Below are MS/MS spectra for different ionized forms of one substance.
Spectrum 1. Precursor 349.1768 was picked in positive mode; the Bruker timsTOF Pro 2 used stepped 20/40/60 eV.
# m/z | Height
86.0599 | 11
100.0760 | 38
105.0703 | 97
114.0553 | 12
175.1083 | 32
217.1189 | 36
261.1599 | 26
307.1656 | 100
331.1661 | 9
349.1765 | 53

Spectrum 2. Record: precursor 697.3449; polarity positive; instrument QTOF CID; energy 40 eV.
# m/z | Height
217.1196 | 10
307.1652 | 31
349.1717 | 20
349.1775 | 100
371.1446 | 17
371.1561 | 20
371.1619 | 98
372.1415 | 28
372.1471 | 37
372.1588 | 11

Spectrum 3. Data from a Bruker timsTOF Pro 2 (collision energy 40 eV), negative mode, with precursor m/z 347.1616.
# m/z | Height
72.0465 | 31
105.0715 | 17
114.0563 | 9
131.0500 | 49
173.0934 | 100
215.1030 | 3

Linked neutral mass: 348.1695 from 349.1768 as [M+H]+, 348.1688 from 697.3449 as [2M+H]+, 348.1689 from 347.1616 as [M-H]-
Elemental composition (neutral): C18H24N2O5. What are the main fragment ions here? from the [M-H]- precursor, 173.0934 C7H13N2O3-, 131.0500 C9H7O-, 114.0563 C5H8NO2-, 105.0715 C8H9-, 72.0465 C3H6NO-. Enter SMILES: CC(=O)N(CC(=O)O)CC1CN(C(=O)Cc2ccccc2C)CCO1.
